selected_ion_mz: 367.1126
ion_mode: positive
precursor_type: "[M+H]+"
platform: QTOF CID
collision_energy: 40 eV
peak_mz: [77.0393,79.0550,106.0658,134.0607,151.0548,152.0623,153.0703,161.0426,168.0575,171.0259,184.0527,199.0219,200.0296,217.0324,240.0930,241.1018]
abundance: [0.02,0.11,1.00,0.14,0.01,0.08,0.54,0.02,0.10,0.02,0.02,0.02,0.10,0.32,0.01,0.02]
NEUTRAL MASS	366.1038
PRECURSOR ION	C20H19N2O3S+
FRAGMENTS	217.0324 C12H9O2S+, 153.0703 C12H9+, 106.0658 C7H8N+
DIAGNOSTIC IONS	77.0393 = phenyl
FORMULA	C20H18N2O3S
RDBE	13
GROUPS	amide, sulfonamide, benzene ring
SMILES	NC(=O)C(NS(=O)(=O)c1ccccc1-c1ccccc1)c1ccccc1
